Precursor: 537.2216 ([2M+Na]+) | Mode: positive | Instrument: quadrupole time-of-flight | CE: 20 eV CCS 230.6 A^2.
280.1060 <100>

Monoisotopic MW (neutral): 257.1164. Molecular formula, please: C14H15N3O2. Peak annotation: 280.1060 C14H15N3NaO2+.
